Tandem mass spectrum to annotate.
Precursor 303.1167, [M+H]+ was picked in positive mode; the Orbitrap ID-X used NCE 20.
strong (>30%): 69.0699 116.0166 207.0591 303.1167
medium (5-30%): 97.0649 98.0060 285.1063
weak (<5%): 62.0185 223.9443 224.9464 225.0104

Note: [M+H]+ assumed; M = 303.1167 - 1.0073 = 302.1094 Da.
23 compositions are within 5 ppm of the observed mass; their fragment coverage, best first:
C7H20FN6O2PS +1.4 ppm, 98%
C16H18N2O2S +1.7 ppm, 98%
C13H19FN2O3S -2.0 ppm, 91%
Candidate C16H18N2O2S preferred (+1.7 ppm, RDBE 9); candidates such as C7H20FN6O2PS achieve the same coverage only with more heteroatom kinds.
Assign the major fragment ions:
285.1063 C16H17N2OS+, loss of water (H2O)
207.0591 C10H11N2OS+, loss of C6H8O
116.0166 C4H6NOS+, loss of C12H13NO
98.0060 C4H4NS+, loss of C12H15NO2
97.0649 C6H9O+, loss of C10H10N2OS
69.0699 C5H9+, loss of C11H10N2O2S
With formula C16H18N2O2S, the structure that explains the spectrum is O=C(Nc1cccc(OCc2cscn2)c1)C1CCCC1.
